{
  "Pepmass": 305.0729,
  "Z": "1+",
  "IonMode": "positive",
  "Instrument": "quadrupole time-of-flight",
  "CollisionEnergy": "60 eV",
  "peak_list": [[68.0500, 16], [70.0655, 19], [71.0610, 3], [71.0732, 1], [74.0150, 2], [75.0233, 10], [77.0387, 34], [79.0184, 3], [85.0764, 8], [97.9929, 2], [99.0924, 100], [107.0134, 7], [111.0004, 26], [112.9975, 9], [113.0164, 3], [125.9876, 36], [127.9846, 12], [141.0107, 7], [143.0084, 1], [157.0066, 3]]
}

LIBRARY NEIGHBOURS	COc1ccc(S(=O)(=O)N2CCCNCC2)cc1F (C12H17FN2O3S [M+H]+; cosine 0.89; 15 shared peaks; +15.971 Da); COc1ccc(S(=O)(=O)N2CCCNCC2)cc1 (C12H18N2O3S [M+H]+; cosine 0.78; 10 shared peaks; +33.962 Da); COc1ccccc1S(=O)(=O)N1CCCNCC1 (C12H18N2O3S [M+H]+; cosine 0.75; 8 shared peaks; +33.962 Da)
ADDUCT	[M+H]+
CANDIDATE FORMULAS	C11H9FN8S (+0.4 ppm), C10H16N4O3S2 (-2.5 ppm), C12H17ClN2O3S (+2.6 ppm), C10H8N8O4 (-4.0 ppm), C10H14ClFN6S (-5.6 ppm); 66 CHNOPSFCl formulas within 10 ppm
FORMULA	C12H17ClN2O3S
FRAGMENTS	99.0924 C5H11N2+, 77.0387 C6H5+, 70.0655 C4H8N+
SMILES	COc1ccc(S(=O)(=O)N2CCCNCC2)cc1Cl
NAME	1-(3-chloro-4-methoxybenzenesulfonyl)-1,4-diazepane
